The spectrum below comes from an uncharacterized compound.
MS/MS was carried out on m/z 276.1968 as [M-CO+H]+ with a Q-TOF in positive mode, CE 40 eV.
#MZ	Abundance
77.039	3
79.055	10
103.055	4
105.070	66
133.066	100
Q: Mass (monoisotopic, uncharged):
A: 303.1834
Q: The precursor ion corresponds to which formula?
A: C17H26NO2+
Q: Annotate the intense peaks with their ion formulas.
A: 133.066 C9H9O+, 105.070 C8H9+, 103.055 C8H7+, 79.055 C6H7+
Q: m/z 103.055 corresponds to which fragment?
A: C8H7+
Q: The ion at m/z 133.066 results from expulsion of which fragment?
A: C8H17NO
Q: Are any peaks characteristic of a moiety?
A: 77.039 = phenyl
Q: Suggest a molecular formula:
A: C18H25NO3
Q: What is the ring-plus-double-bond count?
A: 7
Q: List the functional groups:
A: amide, methoxy, benzene ring
Q: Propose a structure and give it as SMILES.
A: COc1ccc(C2(C(=O)NCC3CCCO3)CCCC2)cc1
